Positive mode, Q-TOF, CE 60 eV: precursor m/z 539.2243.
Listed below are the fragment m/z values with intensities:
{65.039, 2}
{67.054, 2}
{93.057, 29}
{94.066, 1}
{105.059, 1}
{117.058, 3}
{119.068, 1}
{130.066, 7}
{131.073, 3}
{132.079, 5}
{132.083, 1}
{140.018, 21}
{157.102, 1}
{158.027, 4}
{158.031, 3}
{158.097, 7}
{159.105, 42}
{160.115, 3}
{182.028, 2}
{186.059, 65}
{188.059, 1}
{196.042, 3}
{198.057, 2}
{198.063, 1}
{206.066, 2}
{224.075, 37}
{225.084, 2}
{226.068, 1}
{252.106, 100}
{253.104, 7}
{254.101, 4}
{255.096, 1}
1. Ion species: [2M+H]+
2. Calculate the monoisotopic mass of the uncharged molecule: 269.1086
3. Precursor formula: C26H39N2O6S2+
4. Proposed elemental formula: C13H19NO3S
5. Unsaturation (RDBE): 5
6. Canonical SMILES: OC1CCCC1Nc1ccc(S(=O)(=O)CC)cc1
